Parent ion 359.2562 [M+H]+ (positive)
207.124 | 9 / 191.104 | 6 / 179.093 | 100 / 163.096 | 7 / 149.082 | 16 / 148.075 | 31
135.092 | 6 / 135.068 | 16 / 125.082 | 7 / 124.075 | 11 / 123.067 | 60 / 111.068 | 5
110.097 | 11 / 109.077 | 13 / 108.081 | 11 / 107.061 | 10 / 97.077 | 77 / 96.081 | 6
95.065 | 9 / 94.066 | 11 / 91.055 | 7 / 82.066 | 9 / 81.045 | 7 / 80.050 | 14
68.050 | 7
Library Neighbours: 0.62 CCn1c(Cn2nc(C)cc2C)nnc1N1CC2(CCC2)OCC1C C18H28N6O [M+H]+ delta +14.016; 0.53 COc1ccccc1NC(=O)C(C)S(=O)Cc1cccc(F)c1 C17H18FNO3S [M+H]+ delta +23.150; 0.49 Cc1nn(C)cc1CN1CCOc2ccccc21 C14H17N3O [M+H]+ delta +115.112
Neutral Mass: 358.2481
Formula: C19H30N6O
Fragments: 179.093 C8H11N4O+; 135.068 C6H7N4+; 97.077 C5H9N2+
Smiles: Cc1cc(C)n(Cc2nnc(N3CCOCC4(CC4)C3)n2CC(C)C)n1
Instrument: Bruker timsTOF Pro 2
Collision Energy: 60 eV
Ccs: 183.2
